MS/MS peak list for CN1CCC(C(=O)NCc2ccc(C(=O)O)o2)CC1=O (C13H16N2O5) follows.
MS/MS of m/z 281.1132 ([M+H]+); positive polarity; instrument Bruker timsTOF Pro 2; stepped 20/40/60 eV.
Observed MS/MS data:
[79.019:32] C5H3O+
[84.082:28] C5H10N+
[97.029:26] C5H5O2+
[112.077:105] C6H10NO+
[122.061:26] C7H8NO+
[125.024:142] C6H5O3+
[140.071:999] C7H10NO2+
[157.098:20] C7H13N2O2+
[281.114:60] C13H17N2O5+
Collision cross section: 158.4
